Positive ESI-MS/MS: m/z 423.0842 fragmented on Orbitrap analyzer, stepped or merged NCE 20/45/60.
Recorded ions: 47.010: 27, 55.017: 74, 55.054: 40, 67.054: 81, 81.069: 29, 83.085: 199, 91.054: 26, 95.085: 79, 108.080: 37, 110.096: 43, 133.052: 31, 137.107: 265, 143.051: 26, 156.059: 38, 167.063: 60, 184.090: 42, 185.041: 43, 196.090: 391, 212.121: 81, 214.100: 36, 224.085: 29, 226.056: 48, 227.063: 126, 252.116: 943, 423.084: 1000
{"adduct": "[M+H]+", "precursor_ion": "C18H24BrN4OS+", "formula": "C18H23BrN4OS", "smiles": "CCn1c(SCC(=O)Nc2ccc(Br)cc2)nnc1C1CCCCC1"}
